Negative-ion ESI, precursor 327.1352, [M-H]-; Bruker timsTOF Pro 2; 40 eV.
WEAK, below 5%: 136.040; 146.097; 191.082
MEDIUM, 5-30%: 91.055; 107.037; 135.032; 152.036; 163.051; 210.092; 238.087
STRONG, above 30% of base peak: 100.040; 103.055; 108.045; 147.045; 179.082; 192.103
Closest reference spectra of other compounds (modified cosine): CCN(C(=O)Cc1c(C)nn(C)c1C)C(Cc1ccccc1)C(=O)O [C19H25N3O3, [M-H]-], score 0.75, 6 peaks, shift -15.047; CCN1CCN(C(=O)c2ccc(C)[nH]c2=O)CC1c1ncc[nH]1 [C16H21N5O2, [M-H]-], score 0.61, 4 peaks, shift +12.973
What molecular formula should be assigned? C18H20N2O4
What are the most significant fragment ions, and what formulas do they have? 192.103 C11H14NO2-, 179.082 C9H11N2O2-, 147.045 C9H7O2-
List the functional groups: carboxylic acid, amide, benzene ring, pyridine
What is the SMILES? CCN(C(=O)c1ccc(C)[nH]c1=O)C(Cc1ccccc1)C(=O)O
